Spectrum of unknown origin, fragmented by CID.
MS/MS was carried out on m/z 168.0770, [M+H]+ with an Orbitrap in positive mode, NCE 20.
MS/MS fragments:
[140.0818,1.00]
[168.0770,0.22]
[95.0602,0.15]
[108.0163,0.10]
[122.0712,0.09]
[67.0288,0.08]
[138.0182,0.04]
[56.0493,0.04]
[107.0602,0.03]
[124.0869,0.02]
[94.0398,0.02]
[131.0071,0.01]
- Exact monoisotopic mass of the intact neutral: 167.0695
- Formula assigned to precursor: C7H10N3O2+
- Note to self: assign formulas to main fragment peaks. 140.0818 C6H10N3O+; 122.0712 C6H8N3+
- The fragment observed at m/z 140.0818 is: C6H10N3O+
- What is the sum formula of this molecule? C7H9N3O2
- Output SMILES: CCNc1cncc(C(=O)O)n1
